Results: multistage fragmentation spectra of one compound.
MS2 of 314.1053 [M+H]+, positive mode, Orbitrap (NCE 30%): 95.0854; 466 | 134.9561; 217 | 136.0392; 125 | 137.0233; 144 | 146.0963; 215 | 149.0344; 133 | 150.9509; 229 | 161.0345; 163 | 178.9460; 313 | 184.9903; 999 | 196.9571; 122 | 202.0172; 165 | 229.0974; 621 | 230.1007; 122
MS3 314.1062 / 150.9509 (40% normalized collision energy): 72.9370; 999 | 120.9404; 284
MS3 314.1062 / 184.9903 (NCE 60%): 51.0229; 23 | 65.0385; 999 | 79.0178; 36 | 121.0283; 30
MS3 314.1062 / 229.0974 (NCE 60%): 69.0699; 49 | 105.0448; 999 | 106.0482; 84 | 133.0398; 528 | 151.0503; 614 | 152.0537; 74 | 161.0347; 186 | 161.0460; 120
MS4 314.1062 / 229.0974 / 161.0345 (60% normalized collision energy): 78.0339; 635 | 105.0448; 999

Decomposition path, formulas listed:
C14H20NO5S+, minus C7H15NO gives C7H5O4S+
Formula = C14H19NO5S
Smiles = CC(C)C(C)CC(=O)NS(=O)(=O)c1ccc2c(c1)OCO2
